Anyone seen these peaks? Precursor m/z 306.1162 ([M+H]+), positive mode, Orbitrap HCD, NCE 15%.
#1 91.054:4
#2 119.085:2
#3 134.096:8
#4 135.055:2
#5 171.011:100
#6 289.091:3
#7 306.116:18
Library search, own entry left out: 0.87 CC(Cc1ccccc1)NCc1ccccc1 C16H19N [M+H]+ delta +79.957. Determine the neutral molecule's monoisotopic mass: 305.1086. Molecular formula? C16H19NO3S. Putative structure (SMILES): COc1ccc(S(=O)(=O)NCCCc2ccccc2)cc1.
